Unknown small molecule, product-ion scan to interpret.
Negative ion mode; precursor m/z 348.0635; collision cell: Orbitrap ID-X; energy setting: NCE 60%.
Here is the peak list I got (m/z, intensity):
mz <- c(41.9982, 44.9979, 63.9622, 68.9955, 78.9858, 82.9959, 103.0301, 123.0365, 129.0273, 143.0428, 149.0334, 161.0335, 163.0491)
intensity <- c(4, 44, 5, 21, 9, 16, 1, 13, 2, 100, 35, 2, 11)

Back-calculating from [M+HCOO]-, 348.0635 - 44.9982 yields a neutral mass of 303.0653 Da.
Within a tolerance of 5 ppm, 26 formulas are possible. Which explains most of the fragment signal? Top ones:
C12H12F3N3OS -0.1 ppm, 100%
C10H14F4NO3P +1.8 ppm, 88%
C9H10F5N3O3 +3.5 ppm, 88%
C9H13F4N3O2S -3.8 ppm, 100%
C8H19FN3O2PS2 +4.2 ppm, 87%
C12H12F3N3OS and C9H13F4N3O2S tie on the fragments. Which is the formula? C12H12F3N3OS (-0.1 ppm, RDBE 7).
Reading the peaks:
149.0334 C5H4F3N2-, loss of C8H9NO3S
143.0428 C6H5F2N2-, loss of C7H8FNO3S
123.0365 C6H4FN2-, loss of C7H9F2NO3S
82.9959 C4H3S-, loss of C9H10F3N3O3
68.9955 CF3-, loss of C12H13N3O3S
Output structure Cc1cc(C(F)(F)F)nn1CC(=O)NCc1cccs1, formula C12H12F3N3OS.
